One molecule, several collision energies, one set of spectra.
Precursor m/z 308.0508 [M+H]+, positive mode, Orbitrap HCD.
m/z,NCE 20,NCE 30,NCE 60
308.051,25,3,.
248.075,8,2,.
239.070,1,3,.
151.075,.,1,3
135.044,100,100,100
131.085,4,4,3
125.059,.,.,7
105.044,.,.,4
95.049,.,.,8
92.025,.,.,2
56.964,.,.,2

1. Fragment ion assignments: 135.044 C8H7O2+
2. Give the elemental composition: C15H14ClNO2S
3. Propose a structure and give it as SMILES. COc1ccc(C(=O)N2CCc3sc(Cl)cc3C2)cc1
